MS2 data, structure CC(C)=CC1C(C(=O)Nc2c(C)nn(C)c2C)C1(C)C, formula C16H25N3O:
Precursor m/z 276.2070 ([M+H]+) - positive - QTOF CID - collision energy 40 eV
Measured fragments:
+++ [above 30% of base peak]: [81.070 [C6H9+],124.087 [C6H10N3+],152.082 [C7H10N3O+]]
++ [5-30%]: [79.055 [C6H7+],83.061,84.069,95.058,95.086 [C7H11+],109.074,110.084 [C6H10N2+],123.118 [C9H15+],126.103 [C6H12N3+],137.059 [C6H7N3O+]]
+ [below 5%]: [93.070 [C7H9+],109.102 [C8H13+],110.070 [C5H8N3+]]
Ion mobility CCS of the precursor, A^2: 179.3
